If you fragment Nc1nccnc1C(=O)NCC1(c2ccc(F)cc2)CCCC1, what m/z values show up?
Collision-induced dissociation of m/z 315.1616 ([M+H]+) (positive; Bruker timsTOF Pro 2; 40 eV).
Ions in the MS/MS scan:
83.030:0.03, 94.041:0.30, 95.048:0.09, 109.046:1.00 = C7H6F+, 122.036:0.16 = C5H4N3O+, 135.061:0.06 = C9H8F+, 139.062:0.02 = C5H7N4O+, 152.070:0.04 = C6H8N4O+
